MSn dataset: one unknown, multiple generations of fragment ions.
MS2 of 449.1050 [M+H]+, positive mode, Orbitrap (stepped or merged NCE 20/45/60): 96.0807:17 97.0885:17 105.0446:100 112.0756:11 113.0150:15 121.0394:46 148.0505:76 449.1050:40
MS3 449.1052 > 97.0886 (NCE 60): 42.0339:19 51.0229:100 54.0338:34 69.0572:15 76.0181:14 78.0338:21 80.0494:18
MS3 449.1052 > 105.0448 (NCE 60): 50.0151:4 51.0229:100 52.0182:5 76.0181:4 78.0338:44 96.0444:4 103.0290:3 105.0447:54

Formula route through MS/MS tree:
C20H22ClN4O4S+ -(C14H11ClN3O4S)-> C6H11N+
1. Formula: C20H21ClN4O4S
2. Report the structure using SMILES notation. COc1ccc(Cl)cc1S(=O)(=O)NC1(c2nc(-c3ccncc3)no2)CCCCC1
